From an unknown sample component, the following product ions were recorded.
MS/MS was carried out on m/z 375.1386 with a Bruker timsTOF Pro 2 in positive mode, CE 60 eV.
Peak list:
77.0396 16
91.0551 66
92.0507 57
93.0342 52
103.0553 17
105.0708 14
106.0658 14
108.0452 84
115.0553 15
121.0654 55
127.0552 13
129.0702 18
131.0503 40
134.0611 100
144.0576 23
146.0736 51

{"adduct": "[M+H]+", "formula": "C19H22N2O4S", "smiles": "COc1ccccc1C1CCN(S(=O)(=O)c2ccc(NC(C)=O)cc2)C1"}
